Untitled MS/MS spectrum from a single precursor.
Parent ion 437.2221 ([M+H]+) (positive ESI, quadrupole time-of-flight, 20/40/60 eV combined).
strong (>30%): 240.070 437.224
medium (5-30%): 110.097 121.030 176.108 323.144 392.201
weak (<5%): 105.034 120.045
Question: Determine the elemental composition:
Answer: C21H32N4O4S
Question: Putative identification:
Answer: 1-(1-{4-[(2-methylpropyl)sulfamoyl]benzoyl}piperidin-4-yl)pyrrolidine-2-carboxamide
Question: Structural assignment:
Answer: CC(C)CNS(=O)(=O)c1ccc(C(=O)N2CCC(N3CCCC3C(N)=O)CC2)cc1
